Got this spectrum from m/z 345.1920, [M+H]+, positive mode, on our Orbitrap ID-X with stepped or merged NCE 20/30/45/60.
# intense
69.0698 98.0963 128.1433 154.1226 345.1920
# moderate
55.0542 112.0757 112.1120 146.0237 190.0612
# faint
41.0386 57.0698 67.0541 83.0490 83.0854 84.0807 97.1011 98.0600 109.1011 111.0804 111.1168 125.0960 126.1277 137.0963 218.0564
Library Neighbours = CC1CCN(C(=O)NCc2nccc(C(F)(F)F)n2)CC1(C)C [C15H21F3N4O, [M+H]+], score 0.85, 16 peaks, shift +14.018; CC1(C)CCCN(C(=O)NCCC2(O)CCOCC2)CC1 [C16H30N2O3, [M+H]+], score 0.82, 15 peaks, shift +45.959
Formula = C18H24N4O3
Fragments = 128.1433 C8H18N+, 98.0963 C6H12N+, 69.0698 C5H9+
Rdbe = 9
Smiles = CC1CCN(C(=O)Nc2ccc(C3=NNC(=O)CO3)cc2)CC1(C)C
